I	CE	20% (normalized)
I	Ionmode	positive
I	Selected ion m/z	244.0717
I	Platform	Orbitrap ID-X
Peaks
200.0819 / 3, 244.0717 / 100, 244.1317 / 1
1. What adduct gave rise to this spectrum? [M+H]+
2. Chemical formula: C12H9N3O3
3. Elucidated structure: c1(=O)c2cc(C(=O)O)n(C)c2nc2ccccn12
